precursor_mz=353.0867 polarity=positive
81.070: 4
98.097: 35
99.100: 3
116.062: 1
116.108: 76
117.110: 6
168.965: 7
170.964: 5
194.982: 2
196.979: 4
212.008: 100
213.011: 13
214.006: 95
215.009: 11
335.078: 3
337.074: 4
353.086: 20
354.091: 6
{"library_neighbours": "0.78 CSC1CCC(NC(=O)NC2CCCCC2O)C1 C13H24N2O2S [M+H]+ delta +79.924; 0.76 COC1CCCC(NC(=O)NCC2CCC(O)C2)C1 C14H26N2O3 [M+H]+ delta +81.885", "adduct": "[M+H]+", "formula": "C16H21BrN2O2", "fragments": "212.008 C9H11BrN+; 168.965 C7H6Br+; 116.108 C6H14NO+; 98.097 C6H12N+; 81.070 C6H9+", "smiles": "O=C(NC1CCCCC1O)NC1CC1c1ccc(Br)cc1", "instrument": "Bruker timsTOF Pro 2", "collision_energy": "20 eV", "ccs": "176.1"}
